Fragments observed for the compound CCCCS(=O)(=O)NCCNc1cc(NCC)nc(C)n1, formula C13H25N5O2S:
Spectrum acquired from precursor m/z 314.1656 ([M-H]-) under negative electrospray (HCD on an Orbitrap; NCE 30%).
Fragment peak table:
63.9619 | 0.101 [O2S-];
79.9805 | 0.133 [H2NO2S-];
136.0431 | 1.000 [C4H10NO2S-];
151.0982 | 0.477 [C7H11N4-];
194.1404 | 0.874 [C9H16N5-];
314.1654 | 0.209 [C13H24N5O2S-]
